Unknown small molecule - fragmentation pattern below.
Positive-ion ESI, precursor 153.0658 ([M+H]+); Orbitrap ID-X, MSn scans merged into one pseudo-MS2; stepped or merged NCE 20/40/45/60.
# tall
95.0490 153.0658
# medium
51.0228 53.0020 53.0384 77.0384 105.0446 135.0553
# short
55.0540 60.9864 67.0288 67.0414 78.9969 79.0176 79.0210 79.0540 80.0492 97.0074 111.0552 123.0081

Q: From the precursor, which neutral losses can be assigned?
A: H2O (water) to 135.0553
Q: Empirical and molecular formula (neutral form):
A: C7H8N2O2
Q: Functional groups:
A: carboxylic acid; pyrazole
Q: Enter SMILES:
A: O=C(O)c1cc(C2CC2)[nH]n1
